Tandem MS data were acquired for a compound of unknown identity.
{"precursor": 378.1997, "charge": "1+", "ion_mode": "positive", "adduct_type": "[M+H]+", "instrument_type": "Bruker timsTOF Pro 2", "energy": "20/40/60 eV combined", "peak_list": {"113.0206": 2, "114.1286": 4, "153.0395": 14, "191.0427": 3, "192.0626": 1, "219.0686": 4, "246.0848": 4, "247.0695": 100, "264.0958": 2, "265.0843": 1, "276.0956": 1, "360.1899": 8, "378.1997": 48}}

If [M+H]+ is correct, the neutral compound is 378.1997 - 1.0073 = 377.1924 Da.
Elemental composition C20H25F2N3O2 (+2.5 ppm, RDBE 9), picked from 58 formulas within 10 ppm.
Consistent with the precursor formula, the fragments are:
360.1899 C20H24F2N3O+, loss of water (H2O)
247.0695 C13H9F2N2O+, loss of C7H17NO
246.0848 C13H10F2N3+, loss of C7H16O2
114.1286 C7H16N+, loss of C13H10F2N2O2
Q: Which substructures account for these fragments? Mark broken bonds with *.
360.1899 *CCC(CCC)CNC(=O)c1nn(-c2ccc(F)c(F)c2)c2c1CCC2
247.0695 *C(=O)c1nn(-c2ccc(F)c(F)c2)c2c1CCC2
114.1286 *CCC(CCC)CN*
The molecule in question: 1-(3,4-difluorophenyl)-N-(4-hydroxy-2-propylbutyl)-1H,4H,5H,6H-cyclopenta[c]pyrazole-3-carboxamide (C20H25F2N3O2), SMILES CCCC(CCO)CNC(=O)c1nn(-c2ccc(F)c(F)c2)c2c1CCC2.
